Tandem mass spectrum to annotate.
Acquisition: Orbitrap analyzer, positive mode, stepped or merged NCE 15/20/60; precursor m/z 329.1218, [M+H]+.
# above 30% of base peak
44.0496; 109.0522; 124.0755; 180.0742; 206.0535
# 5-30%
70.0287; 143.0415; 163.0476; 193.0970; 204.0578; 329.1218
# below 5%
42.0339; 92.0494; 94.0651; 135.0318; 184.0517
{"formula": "C14H15F3N4O2", "smiles": "COc1cccc(NC(=O)NCCn2ccc(C(F)(F)F)n2)c1"}
